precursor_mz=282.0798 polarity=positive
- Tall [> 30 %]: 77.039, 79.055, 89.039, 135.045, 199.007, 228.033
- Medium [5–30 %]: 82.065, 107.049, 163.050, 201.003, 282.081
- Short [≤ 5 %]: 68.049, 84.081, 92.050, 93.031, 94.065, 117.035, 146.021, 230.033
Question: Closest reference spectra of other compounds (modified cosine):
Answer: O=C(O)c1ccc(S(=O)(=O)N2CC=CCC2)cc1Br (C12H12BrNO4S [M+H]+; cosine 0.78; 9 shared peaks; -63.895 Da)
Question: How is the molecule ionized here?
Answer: [M+H-CH3OH]+
Question: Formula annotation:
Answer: C14H19NO5S
Question: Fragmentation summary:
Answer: 228.033 C9H10NO4S+, 199.007 C8H7O4S+, 135.045 C8H7O2+
Question: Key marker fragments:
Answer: 77.039 = phenyl
Question: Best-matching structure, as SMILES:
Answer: COC1CCN(S(=O)(=O)c2ccc(CC(=O)O)cc2)CC1
Question: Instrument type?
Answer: Bruker timsTOF Pro 2
Question: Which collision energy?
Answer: stepped 20/40/60 eV
Question: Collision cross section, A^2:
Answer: 160.5
